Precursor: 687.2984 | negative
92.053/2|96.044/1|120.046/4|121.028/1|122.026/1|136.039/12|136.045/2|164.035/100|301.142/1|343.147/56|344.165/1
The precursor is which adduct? [2M-H]-. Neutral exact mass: 344.1536. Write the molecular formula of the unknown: C19H21FN2O3. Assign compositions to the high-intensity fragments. 343.147 C19H20FN2O3-, 164.035 C8H6NO3-, 136.039 C7H6NO2-, 120.046 C7H6NO-. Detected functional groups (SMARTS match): amide; benzene ring; pyridine; pyrrolidine; aryl fluoride. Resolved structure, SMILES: Cc1cc(O)cc(=O)n1CC(=O)N1CCC(Cc2ccc(F)cc2)C1. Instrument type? Bruker timsTOF Pro 2. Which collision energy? 60 eV. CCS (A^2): 250.6.
